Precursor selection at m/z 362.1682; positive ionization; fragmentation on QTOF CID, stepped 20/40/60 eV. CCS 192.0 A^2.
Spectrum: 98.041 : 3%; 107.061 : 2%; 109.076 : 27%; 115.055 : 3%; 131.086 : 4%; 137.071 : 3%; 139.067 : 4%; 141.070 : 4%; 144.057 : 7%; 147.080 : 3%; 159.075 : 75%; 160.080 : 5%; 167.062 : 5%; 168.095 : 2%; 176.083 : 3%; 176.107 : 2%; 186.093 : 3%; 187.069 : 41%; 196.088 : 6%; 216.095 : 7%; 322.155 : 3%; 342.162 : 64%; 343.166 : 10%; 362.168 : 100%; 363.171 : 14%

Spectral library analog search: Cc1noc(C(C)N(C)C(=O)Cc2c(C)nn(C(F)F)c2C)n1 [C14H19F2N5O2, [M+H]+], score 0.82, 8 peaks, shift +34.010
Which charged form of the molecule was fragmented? [M+H]+
Molecular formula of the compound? C19H21F2N3O2
State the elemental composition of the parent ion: C19H22F2N3O2+
What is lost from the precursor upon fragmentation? FH (hydrogen fluoride) to 342.162
Functional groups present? amide, phenol, benzene ring, pyrazole
Suggested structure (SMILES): Cc1nn(C(F)F)c(C)c1CC(=O)N1CC=C(c2ccc(O)cc2)CC1
